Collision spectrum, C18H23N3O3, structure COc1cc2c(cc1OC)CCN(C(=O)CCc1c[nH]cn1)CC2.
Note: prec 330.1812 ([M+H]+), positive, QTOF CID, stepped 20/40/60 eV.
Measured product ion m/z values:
strong (>30%): 81.0450 95.0607 123.0558 208.1339 330.1821
medium (5-30%): 164.0835 176.1076 179.1073
CCS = 168.2
